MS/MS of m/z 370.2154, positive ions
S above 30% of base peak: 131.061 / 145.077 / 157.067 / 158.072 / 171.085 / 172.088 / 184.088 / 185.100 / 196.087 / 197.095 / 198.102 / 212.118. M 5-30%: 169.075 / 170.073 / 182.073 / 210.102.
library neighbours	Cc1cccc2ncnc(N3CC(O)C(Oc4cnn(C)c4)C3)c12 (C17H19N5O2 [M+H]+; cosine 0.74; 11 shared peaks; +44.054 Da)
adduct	[M+H]+
candidate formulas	C16H33F2N3S2 (-0.7 ppm), C19H24FN7 (+1.1 ppm), C19H32NO4P (+3.3 ppm), C13H29ClFN7O2 (+7.0 ppm); 44 CHNOPSFCl formulas within 10 ppm
formula	C19H24FN7
fragments	212.118 C13H14N3+, 172.088 C10H10N3+, 145.077 C9H9N2+
smiles	CC1(C)Cc2c(cnn2-c2ccncc2)CN(Cc2ncnn2CCF)C1
instrument	Bruker timsTOF Pro 2
collision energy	60 eV
ccs	190.1
